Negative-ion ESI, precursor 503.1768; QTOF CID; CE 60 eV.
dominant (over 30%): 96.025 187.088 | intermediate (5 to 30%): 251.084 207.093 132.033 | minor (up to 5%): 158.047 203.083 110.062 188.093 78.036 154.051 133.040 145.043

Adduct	[2M-H]-
Formula	C12H13FN2O3
Smiles	C1CCC(NC(=O)c2ccncc2F)(C(=O)O)C1
